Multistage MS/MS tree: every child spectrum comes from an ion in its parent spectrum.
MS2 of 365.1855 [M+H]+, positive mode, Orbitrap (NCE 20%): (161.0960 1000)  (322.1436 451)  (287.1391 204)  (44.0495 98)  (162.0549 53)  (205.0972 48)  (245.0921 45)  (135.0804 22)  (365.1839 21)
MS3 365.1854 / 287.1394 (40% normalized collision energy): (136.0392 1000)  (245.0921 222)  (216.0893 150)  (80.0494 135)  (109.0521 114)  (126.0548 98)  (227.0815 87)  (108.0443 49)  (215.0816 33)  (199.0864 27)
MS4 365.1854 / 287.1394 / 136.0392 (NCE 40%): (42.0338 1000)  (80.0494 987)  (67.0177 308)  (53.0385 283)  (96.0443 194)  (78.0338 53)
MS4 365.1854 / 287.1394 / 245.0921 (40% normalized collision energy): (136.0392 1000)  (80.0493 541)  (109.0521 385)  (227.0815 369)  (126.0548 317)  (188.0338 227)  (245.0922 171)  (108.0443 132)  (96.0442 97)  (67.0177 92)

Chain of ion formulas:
C22H25N2O3+, minus C6H6 gives C16H19N2O3+, minus C3H6 gives C13H13N2O3+
Question: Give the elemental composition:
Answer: C22H24N2O3
Question: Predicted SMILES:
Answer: COc1ccccc1C1(CNC(=O)C2CN(C)C(=O)c3ccccc32)CC1
